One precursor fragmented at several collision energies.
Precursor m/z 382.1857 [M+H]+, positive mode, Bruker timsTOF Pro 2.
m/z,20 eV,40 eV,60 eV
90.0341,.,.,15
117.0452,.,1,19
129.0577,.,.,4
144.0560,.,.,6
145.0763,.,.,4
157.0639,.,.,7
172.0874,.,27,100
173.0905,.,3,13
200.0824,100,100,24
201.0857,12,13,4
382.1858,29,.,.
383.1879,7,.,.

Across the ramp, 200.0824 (C11H10N3O+) is the base peak at the low end and 172.0874 (C10H10N3+) at the high end.
Question: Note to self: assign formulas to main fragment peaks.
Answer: 200.0824 C11H10N3O+, 172.0874 C10H10N3+, 90.0341 C6H4N+
Question: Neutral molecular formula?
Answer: C18H22F3N5O
Question: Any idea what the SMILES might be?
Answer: C1CCN(C(=O)c2ccc(-c3n[nH]c(CC)n3)cc2)CCN1CC(F)(F)F
